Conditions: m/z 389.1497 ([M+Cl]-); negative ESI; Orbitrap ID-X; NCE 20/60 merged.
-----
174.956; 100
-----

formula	C18H22N6O2
